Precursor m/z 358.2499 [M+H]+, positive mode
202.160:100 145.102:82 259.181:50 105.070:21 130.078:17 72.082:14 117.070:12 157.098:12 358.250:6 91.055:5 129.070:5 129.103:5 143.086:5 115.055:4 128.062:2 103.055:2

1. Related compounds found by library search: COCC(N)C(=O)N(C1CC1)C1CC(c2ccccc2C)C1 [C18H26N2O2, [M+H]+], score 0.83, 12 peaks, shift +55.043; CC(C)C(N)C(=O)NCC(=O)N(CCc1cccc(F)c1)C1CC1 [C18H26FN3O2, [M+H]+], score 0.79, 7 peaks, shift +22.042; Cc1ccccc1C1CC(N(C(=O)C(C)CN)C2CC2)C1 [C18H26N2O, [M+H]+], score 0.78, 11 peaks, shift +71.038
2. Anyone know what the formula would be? C21H31N3O2
3. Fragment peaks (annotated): 259.181 C16H23N2O+; 202.160 C14H20N+; 145.102 C11H13+; 130.078 C10H10+; 105.070 C8H9+
4. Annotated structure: Cc1ccccc1C1CC(N(C(=O)CNC(=O)C(N)C(C)C)C2CC2)C1
5. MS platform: Bruker timsTOF Pro 2
6. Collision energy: stepped 20/40/60 eV
7. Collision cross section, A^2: 186.8
